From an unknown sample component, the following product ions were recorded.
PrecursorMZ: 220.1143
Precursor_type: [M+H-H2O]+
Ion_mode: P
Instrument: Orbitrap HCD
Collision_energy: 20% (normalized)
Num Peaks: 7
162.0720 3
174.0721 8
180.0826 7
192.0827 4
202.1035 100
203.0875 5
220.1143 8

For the [M+H-H2O]+ case the neutral comes to 220.1143 + 17.0033 = 237.1176 Da.
The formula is C11H16BNO4 (+1.5 ppm, RDBE 5).
Fragment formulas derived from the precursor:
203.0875 C11H12BO3+, loss of ammonia (H3N)
202.1035 C11H13BNO2+, loss of water (H2O)
192.0827 C9H11BNO3+, loss of ethylene (C2H4)
180.0826 C8H11BNO3+, loss of C3H4
174.0721 C9H9BNO2+, loss of C2H6O
For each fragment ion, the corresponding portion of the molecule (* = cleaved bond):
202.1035 *CCCOc1cccc2c1B(*)OC2CN
192.0827 *COc1cccc2c1B(O)OC2CN
180.0826 *Oc1cccc2c1B(O)OC2CN
174.0721 *COc1cccc2c1B(*)OC2CN
Hit: Epetraborole, C11H16BNO4, NCC1OB(O)c2c(OCCCO)cccc21
Which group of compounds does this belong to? Benzenoids / Phenol ethers
